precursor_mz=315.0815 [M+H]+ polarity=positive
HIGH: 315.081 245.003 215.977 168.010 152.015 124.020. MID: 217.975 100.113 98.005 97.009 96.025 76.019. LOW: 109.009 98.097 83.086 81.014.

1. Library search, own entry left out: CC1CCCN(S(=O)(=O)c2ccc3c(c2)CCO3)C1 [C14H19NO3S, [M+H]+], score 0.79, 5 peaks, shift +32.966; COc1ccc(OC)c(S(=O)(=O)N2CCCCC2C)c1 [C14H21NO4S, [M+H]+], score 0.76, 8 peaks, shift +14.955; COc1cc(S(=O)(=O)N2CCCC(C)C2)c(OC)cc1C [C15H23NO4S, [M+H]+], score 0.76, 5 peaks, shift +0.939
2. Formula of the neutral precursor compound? C13H15FN2O4S
3. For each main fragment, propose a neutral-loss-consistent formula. 245.003 C8H6FN2O4S+, 215.977 C7H3FNO4S+, 152.015 C7H3FNO2+, 124.020 C6H3FNO+, 100.113 C6H14N+
4. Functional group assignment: sulfonamide; benzene ring; aryl fluoride
5. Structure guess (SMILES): CCC1(C)CN(S(=O)(=O)c2cc3oc(=O)[nH]c3cc2F)C1
6. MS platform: Bruker timsTOF Pro 2
7. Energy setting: 20/40/60 eV combined
8. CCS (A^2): 168.4
